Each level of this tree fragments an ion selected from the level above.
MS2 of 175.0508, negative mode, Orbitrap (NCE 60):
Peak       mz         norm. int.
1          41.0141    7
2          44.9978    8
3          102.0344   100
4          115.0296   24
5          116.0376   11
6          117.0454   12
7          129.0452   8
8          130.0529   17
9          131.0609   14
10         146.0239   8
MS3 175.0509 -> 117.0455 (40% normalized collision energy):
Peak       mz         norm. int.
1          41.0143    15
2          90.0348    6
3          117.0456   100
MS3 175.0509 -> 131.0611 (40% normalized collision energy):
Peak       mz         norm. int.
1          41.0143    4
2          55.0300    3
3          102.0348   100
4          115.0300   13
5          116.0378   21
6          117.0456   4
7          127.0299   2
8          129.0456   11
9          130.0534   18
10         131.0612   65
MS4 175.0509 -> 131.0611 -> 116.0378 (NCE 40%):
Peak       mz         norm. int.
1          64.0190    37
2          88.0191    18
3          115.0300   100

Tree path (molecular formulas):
C9H7N2O2- -(C2H2O2)-> C7H5N2-
C9H7N2O2- -(CO2)-> C8H7N2- -(CH3)-> C7H4N2-
adduct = [M-H]-
formula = C9H8N2O2
smiles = c12ccccc1cnn2CC(=O)O
